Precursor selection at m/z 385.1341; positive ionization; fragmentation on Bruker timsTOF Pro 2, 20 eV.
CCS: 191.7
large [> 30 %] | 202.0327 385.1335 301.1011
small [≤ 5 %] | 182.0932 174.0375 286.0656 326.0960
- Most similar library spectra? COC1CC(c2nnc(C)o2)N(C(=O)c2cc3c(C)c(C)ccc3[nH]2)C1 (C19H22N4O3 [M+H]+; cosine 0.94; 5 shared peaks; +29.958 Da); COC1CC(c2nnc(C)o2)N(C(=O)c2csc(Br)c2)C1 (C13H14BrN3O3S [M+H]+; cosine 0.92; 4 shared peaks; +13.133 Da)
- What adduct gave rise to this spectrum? [M+H]+
- Possible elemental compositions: C13H26Cl2N6OS (+0.6 ppm), C10H25N8O2PS2 (-2.9 ppm), C19H20N4O3S (+3.2 ppm); 133 CHNOPSFCl formulas within 10 ppm
- Elemental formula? C19H20N4O3S
- Report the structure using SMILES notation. COC1CC(c2nnc(C)o2)N(C(=O)c2cnc(Cc3ccccc3)s2)C1
